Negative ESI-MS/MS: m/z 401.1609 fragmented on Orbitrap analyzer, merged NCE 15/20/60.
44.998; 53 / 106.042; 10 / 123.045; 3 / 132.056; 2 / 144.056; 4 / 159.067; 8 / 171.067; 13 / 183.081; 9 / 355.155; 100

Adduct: [M+HCOO]-
Formula: C22H20N4O
Groups: aniline nitrogen, benzene ring, pyrimidine
Smiles: Nc1ccc2ncnc(NCCc3ccc(Oc4ccccc4)cc3)c2c1
